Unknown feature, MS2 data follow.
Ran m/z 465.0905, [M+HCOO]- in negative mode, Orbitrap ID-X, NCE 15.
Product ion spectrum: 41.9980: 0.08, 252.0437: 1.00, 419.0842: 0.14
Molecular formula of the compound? C18H20N4O4S2
Can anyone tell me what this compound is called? 5-[4-(DIMETHYLSULFAMOYL)PHENYL]-N-[1-(THIOPHEN-2-YL)PROPYL]-1,3,4-OXADIAZOLE-2-CARBOXAMIDE
Proposed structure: C(CC)(NC(=O)c1nnc(-c2ccc(S(=O)(=O)N(C)C)cc2)o1)c1cccs1
